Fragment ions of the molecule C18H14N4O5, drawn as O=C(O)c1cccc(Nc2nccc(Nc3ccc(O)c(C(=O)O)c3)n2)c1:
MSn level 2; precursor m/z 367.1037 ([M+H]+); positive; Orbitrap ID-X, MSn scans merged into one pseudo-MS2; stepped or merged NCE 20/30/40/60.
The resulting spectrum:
349.0927 100
367.1032 75
275.0928 26
247.0978 21
303.0877 15
293.1036 7
159.0553 6
169.0397 5
331.0824 5
305.1033 4
108.0443 4
187.0504 4
196.0507 4
321.0982 3
131.0604 3
246.0899 3
